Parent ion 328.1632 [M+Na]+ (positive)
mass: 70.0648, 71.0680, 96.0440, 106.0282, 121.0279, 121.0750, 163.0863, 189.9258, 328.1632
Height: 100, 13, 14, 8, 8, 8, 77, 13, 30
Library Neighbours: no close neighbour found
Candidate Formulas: C16H23N3O3 (+0.1 ppm), C9H23N9OS (-2.1 ppm), C10H24N7O2P (+3.5 ppm), C11H23F4N3O2 (+4.4 ppm); 7 CHNOPSFCl formulas within 5 ppm
Formula: C16H23N3O3
Precursor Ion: C16H23N3NaO3+
Instrument: Orbitrap ID-X
Collision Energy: NCE 45%
